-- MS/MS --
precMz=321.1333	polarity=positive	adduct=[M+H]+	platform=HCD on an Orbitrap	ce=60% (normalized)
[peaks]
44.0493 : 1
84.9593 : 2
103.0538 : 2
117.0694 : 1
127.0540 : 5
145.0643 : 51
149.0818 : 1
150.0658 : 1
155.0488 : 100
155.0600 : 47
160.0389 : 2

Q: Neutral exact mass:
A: 320.1273
Q: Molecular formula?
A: C18H16N4O2
Q: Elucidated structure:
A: O=C(NCCNC(=O)c1cnccn1)c1ccc2ccccc2c1
